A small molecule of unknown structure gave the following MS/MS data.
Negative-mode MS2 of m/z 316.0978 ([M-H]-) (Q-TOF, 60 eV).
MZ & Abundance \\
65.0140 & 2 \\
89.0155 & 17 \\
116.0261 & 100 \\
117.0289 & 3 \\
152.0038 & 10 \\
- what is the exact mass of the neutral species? 317.1043
- Molecular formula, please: C15H16ClN5O
- What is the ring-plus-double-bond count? 10
- Tentative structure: Cn1cc(C2OCCC2CNc2ncc(C#N)cc2Cl)cn1
